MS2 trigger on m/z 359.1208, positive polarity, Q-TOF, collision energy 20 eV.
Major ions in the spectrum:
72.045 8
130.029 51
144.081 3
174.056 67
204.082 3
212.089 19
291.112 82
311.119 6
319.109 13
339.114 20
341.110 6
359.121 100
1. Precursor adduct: [M+H]+
2. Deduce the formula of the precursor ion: C19H17F2N2O3+
3. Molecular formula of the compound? C19H16F2N2O3
4. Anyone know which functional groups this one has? amide, nitrile, benzene ring, morpholine
5. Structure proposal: c1ccc(C#N)cc1C(=O)N1CCOC(c2cccc(OC(F)F)c2)C1
